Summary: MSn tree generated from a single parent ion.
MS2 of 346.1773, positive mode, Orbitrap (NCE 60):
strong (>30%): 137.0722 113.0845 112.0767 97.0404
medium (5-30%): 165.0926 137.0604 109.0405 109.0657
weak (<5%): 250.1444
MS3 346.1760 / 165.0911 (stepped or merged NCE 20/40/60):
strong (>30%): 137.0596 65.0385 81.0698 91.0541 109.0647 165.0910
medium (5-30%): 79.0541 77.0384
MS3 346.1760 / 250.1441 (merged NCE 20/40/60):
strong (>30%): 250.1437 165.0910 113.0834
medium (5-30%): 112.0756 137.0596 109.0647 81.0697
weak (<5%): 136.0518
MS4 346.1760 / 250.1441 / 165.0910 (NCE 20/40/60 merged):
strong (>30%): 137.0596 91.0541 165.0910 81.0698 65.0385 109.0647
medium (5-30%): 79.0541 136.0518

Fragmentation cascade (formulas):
C18H24N3O4+, minus C8H11N3O2 gives C10H13O2+
C18H24N3O4+, minus C4H4N2O gives C14H20NO3+, minus C4H7NO gives C10H13O2+
Adduct	[M+H]+
Formula	C18H23N3O4
Smiles	CCOc1ccc(OC(C)C(=O)NCCCn2ncccc2=O)cc1
